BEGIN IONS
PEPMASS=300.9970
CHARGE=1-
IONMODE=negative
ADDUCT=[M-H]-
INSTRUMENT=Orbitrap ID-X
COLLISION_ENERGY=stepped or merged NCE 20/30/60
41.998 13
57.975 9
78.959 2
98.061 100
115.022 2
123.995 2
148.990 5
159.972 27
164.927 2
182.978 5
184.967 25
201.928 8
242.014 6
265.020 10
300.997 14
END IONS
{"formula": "C12H12Cl2N2OS", "smiles": "O=C(NC(=S)Nc1ccc(Cl)cc1Cl)C1CCC1", "name": "N-[(2,4-dichlorophenyl)carbamothioyl]cyclobutanecarboxamide"}
